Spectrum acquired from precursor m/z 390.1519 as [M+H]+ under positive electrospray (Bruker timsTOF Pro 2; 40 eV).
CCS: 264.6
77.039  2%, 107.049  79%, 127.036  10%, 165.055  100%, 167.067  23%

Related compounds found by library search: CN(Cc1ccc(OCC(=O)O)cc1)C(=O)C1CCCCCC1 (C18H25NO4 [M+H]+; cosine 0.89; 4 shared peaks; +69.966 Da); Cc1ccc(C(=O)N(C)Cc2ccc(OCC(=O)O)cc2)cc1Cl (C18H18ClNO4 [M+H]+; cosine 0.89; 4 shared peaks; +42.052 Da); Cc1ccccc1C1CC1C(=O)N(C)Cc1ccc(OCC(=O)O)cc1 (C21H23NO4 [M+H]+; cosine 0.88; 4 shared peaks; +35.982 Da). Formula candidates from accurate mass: C22H17F2N5 (-1.5 ppm), C21H21F2NO4 (+2.0 ppm), C18H25F2NO4S (-6.7 ppm); 106 CHNOPSFCl formulas within 10 ppm. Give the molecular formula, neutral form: C21H21F2NO4. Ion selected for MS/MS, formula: C21H22F2NO4+. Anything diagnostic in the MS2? 107.049 = hydroxybenzyl, 77.039 = phenyl. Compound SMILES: CN(Cc1ccc(OCC(=O)O)cc1)C(=O)C1(c2c(F)cccc2F)CCC1.
